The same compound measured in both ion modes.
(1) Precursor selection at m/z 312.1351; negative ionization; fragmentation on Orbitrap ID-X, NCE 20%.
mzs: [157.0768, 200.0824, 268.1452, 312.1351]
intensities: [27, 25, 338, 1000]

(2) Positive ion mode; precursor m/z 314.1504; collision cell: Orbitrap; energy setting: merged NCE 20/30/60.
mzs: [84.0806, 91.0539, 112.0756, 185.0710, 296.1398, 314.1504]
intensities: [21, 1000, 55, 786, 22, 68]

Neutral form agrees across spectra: 313.1424 from 312.1351 as [M-H]-, 313.1431 from 314.1504 as [M+H]+.
Formula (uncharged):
C17H19N3O3
Fragment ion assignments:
from the [M-H]- precursor, 268.1452 C16H18N3O-
In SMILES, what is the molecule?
c1c(C(=O)N2CCCC(C(=O)O)C2)cnn1Cc1ccccc1
